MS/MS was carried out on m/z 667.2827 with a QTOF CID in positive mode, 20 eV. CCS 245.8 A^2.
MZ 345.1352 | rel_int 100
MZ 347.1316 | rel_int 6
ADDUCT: [2M+Na]+
NEUTRAL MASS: 322.1463
FORMULA: C15H22N4O2S
